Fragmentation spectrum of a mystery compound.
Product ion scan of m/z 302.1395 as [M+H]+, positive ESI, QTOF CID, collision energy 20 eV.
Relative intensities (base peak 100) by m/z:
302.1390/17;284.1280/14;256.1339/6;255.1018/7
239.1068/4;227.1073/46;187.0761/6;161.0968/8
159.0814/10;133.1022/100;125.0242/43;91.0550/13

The [M+H]+ assignment implies a neutral mass of 302.1395 - 1.0073 = 301.1322 Da.
Neutral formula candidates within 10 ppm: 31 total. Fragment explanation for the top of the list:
C14H20FNO5 -1.1 ppm, 94%
C17H19NO4 +2.7 ppm, 100%
C12H20ClN5O2 +5.5 ppm, 94%
C11H20N5O3P +6.1 ppm, 100%
C10H16FN7O3 +7.8 ppm, 100%
Rather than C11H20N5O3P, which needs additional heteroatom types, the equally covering C17H19NO4 is selected (+2.7 ppm, RDBE 9).
Explaining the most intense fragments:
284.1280 C17H18NO3+, loss of water (H2O)
227.1073 C15H15O2+, loss of C2H5NO2
161.0968 C11H13O+, loss of C6H7NO3
159.0814 C11H11O+, loss of C6H9NO3
133.1022 C10H13+, loss of C7H7NO4
125.0242 C6H5O3+, loss of C11H15NO
91.0550 C7H7+, loss of C10H13NO4; benzyl/tropylium
Match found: C17H19NO4 / C(C)(C)(Cc1ccccc1)C(=O)NCc1ccc(C(=O)O)o1
